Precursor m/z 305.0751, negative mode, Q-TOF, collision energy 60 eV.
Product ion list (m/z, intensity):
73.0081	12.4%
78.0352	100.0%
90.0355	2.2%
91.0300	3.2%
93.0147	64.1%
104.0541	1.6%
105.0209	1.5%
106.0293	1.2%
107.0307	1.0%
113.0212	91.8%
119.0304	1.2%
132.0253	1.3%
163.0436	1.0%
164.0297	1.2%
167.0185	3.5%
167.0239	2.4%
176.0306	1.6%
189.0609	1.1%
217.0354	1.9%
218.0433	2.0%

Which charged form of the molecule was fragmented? [M-H]-. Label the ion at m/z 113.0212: C6H3F2-. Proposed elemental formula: C15H12F2N2O3. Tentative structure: CC(NC(=O)c1cccc(C(=O)O)n1)c1ccc(F)c(F)c1.
